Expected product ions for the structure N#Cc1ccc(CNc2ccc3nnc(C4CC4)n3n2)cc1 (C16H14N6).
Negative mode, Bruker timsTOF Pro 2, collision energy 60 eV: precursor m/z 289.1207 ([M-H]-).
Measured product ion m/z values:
HIGH: 89.0159, 102.0351 [C7H4N-]
MID: 132.0572
LOW: 78.0224, 132.0435 [C6H4N4-], 159.0667 [C8H7N4-]
